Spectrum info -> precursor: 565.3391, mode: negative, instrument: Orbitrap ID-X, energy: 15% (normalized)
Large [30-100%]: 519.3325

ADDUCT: [M+HCOO]-
CANDIDATE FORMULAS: C27H48F3N2O2P (+0.7 ppm), C30H48O7 (+1.7 ppm), C20H46F2N6O7 (+2.5 ppm), C26H47F3N4OS (-2.6 ppm), C27H40N10O (+4.3 ppm); 51 CHNOPSFCl formulas within 5 ppm
FORMULA: C30H48O7
SMILES: C(=O)(O)C12CCC(C)(C)CC1C1=CCC3C4(C)CC(O)C(O)C(CO)(CO)C4CCC3(C)C1(C)CC2O
NAME: Platicodigenin
REPORTED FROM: Platycodon grandiflorus
